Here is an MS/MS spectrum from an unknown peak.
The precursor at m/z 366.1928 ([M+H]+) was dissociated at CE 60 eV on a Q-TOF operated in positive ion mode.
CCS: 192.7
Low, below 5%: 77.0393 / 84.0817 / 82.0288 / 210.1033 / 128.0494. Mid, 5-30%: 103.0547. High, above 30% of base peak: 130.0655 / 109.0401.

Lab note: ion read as [M+H]+, so M = 366.1928 - 1.0073 = 365.1855 Da.
Searched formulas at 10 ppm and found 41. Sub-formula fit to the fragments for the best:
C20H23N5O2 +1.0 ppm, 100%
C18H22F3N5 +7.6 ppm, 100%
C15H21F2N9 -9.0 ppm, 100%
The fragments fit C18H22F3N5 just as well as C20H23N5O2, but the true formula is C20H23N5O2 (+1.0 ppm, RDBE 12).
Product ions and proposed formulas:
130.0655 C9H8N+, loss of C11H16N4O2; indolylmethyl (quinolinium)
109.0401 C5H5N2O+, loss of C15H19N3O
84.0817 C5H10N+, loss of C15H14N4O2; tetrahydropyridinium (piperidine type)
77.0393 C6H5+, loss of C14H19N5O2; phenyl
Identified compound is N-{1-[2-(1H-indol-3-yl)acetyl]piperidin-4-yl}-1-methyl-1H-pyrazole-4-carboxamide; C20H23N5O2; C1CC(NC(=O)c2cnn(C)c2)CCN1C(=O)Cc1c[nH]c2ccccc12
